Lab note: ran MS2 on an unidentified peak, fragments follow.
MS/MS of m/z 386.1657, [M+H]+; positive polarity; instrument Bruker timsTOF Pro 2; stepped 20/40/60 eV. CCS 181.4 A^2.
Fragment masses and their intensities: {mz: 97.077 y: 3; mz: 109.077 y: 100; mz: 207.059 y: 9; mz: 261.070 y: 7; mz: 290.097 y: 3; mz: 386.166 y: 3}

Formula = C19H23N5O2S
Smiles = Cc1c(CNC(=O)CCn2cnc3sc4c(c3c2=O)CCCC4)cnn1C
